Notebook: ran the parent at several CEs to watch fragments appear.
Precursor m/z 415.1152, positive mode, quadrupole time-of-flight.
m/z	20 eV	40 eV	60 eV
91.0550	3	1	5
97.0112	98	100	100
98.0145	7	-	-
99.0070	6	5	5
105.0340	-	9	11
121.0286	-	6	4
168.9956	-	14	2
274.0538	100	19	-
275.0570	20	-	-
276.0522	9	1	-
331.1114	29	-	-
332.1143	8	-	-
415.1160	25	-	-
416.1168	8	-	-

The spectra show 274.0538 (C14H12NO3S+) as the strongest signal at low energy, with 97.0112 (C5H5S+) taking its place at high energy.
adduct	[M+H]+
fragments	331.1114 C17H19N2O3S+, 274.0538 C14H12NO3S+, 168.9956 C7H5O3S+, 105.0340 C7H5O+, 97.0112 C5H5S+
formula	C21H22N2O3S2
smiles	CCN(Cc1cccs1)C(=O)c1cccc(S(=O)(=O)NCc2ccccc2)c1
